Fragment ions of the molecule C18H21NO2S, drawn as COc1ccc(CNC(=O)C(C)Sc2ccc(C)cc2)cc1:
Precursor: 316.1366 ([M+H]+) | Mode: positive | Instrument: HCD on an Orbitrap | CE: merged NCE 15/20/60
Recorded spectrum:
208.0790 108 [C11H14NOS+] | 180.0841 106 [C10H14NS+] | 163.0575 30 [C10H11S+] | 151.0574 86 [C9H11S+] |
121.0645 999 [C8H9O+] | 95.0487 34 [C6H7O+] | 91.0538 47 [C7H7+]
